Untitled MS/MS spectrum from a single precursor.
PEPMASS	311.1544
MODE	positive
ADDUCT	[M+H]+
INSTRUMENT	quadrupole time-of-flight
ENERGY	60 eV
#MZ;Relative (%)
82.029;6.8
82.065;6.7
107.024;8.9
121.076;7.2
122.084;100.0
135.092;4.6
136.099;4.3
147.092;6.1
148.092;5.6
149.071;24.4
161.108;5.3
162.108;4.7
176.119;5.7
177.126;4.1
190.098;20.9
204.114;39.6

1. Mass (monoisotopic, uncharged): 310.1463
2. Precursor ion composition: C14H23N4O2S+
3. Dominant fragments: 204.114 C11H14N3O+; 190.098 C10H12N3O+; 149.071 C8H9N2O+; 122.084 C7H10N2+; 107.024 C5H3N2O+
4. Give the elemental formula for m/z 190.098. C10H12N3O+
5. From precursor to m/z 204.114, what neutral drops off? C3H9NOS
6. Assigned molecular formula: C14H22N4O2S
7. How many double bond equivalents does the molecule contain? 6
8. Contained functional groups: amide, thioether, imidazole
9. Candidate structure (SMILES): CNC(=O)C(CCSC)NC(=O)c1cnc2n1CCCC2
